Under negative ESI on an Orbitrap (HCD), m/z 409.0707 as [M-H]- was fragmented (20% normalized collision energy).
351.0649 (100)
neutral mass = 410.0777
formula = C20H14F4O5
rdbe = 12
smiles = CCc1cc2c(=O)c(-c3ccc(F)cc3)c(C(F)(F)F)oc2cc1OCC(=O)O
